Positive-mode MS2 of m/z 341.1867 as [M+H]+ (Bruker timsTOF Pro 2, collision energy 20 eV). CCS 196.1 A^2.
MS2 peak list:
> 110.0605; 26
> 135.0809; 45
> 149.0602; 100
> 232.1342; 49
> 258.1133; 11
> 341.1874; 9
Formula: C20H24N2O3
Fragments: 232.1342 C14H18NO2+, 149.0602 C9H9O2+, 135.0809 C9H11O+, 110.0605 C6H8NO+
Smiles: COc1cc(C(=O)N2CCC(Oc3ccncc3C)CC2)ccc1C
